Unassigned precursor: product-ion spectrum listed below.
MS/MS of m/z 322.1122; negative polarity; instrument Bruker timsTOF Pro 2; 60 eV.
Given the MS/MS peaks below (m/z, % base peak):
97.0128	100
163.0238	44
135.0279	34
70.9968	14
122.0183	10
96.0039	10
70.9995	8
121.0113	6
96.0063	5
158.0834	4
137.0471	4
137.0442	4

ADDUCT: [M-H]-
FORMULA: C16H21NO4S
SMILES: Cc1ccsc1C1CC1C(=O)N(CC(=O)O)C1CCOCC1
NAME: 2-{1-[2-(3-methylthiophen-2-yl)cyclopropyl]-N-(oxan-4-yl)formamido}acetic acid
